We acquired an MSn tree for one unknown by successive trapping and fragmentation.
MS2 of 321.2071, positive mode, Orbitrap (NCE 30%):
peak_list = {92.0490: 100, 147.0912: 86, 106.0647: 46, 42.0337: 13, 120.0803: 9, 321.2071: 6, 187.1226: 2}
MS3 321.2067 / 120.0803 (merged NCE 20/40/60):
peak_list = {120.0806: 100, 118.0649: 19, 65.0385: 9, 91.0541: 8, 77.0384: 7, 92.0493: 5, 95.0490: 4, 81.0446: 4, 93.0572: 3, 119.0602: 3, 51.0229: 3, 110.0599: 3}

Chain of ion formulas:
C20H25N4+, minus C12H15N3 gives C8H10N+
Q: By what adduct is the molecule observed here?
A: [M+H]+
Q: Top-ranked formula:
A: C20H24N4
Q: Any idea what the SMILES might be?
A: CC(C)(C)c1nc2ccccc2n1C1CN(Cc2cccnc2)C1
Q: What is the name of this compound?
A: 2-tert-butyl-1-{1-[(pyridin-3-yl)methyl]azetidin-3-yl}-1H-1,3-benzodiazole
